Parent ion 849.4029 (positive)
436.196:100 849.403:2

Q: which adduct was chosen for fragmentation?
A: [2M+Na]+
Q: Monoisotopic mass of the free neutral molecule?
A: 413.2063
Q: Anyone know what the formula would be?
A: C21H27N5O4
Q: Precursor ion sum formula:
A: C42H54N10NaO8+
Q: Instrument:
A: Bruker timsTOF Pro 2
Q: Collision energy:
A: 20 eV
Q: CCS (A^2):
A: 276.4
